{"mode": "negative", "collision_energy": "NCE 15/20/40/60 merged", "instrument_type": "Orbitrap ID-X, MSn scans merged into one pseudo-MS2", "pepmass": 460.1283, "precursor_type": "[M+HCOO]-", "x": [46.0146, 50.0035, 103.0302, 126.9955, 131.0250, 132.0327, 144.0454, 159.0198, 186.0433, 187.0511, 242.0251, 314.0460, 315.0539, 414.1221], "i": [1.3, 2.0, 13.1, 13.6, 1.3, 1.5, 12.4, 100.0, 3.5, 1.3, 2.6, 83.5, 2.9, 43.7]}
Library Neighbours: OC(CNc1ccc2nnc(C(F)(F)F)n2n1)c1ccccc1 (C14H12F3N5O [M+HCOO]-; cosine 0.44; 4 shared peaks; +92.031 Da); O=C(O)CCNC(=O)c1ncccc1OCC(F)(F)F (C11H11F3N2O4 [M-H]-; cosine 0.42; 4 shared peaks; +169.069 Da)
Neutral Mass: 415.1299
Formula: C21H22ClN3O4
Fragments: 414.1221 C21H21ClN3O4-; 159.0198 C8H3N2O2-; 126.9955 C6H4ClO-
Rdbe: 12
Smiles: CC(Oc1ccccc1Cl)C(=O)Nc1ccc2onc(CN3CCOCC3)c2c1
